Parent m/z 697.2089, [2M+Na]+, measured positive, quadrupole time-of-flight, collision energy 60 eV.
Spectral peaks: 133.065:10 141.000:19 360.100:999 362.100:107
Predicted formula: C15H19N3O4S
Q: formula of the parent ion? C30H38N6NaO8S2+
Identity: 4-(3-methoxythiophene-2-carbonyl)-3-[5-(propan-2-yl)-1,3,4-oxadiazol-2-yl]morpholine
2D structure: c1cc(OC)c(C(=O)N2CCOCC2c2nnc(C(C)C)o2)s1
